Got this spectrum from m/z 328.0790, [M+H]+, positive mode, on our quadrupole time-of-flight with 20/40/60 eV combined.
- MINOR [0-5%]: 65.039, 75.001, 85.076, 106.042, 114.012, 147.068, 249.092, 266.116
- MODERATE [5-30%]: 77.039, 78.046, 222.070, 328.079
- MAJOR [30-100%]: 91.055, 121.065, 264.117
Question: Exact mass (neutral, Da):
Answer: 327.0711
Question: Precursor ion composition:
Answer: C13H18N3O3S2+
Question: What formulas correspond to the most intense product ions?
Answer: 121.065 C8H9O+; 91.055 C7H7+; 78.046 C6H6+; 77.039 C6H5+
Question: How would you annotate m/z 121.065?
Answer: C8H9O+
Question: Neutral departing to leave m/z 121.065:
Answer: C5H9N3O2S2
Question: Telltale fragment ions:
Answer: 91.055 = benzyl/tropylium, 77.039 = phenyl
Question: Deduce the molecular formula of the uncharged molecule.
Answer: C13H17N3O3S2
Question: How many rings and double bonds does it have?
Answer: 7
Question: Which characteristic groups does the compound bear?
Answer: methoxy; aniline nitrogen; benzene ring
Question: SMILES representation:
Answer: C(C)CNc1nnc(S(=O)(=O)Cc2cccc(OC)c2)s1
